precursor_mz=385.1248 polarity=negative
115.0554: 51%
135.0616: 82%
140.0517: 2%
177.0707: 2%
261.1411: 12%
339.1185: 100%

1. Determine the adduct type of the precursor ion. [M+HCOO]-
2. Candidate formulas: C16H21FN2O3S (+2.7 ppm), C14H25ClO7 (-6.7 ppm), C10H21ClF4N4O2 (-6.8 ppm), C9H22ClN8O2P (-7.6 ppm), C10H22Cl2N8O (-8.1 ppm); 68 CHNOPSFCl formulas within 10 ppm
3. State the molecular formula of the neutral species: C16H21FN2O3S
4. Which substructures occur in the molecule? amide; sulfonamide; benzene ring; piperidine; aryl fluoride
5. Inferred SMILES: CS(=O)(=O)N1CCCC(NC(=O)CC=Cc2ccccc2F)C1
6. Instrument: Bruker timsTOF Pro 2
7. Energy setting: stepped 20/40/60 eV
8. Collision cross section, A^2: 191.4
